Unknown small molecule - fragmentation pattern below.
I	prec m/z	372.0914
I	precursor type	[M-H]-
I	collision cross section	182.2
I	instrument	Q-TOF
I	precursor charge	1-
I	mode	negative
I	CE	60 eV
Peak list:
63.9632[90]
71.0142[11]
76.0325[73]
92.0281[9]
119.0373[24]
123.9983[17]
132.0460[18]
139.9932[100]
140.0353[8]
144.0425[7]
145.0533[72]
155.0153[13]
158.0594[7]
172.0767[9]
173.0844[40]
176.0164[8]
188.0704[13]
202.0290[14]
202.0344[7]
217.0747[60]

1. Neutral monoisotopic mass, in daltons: 373.0984
2. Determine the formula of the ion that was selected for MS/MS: C19H18NO5S-
3. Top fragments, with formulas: 217.0747 C12H11NO3-; 173.0844 C11H11NO-; 145.0533 C9H7NO-; 139.9932 C6H4O2S-; 132.0460 C8H6NO-; 119.0373 C7H5NO-; 76.0325 C6H4-; 63.9632 O2S-
4. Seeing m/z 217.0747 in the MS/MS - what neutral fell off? C7H7O2S
5. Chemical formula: C19H19NO5S
6. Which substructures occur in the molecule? carboxylic acid; amide; sulfone; benzene ring
7. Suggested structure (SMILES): O=C(NC1CC(C(=O)O)C1)c1cccc(S(=O)(=O)Cc2ccccc2)c1
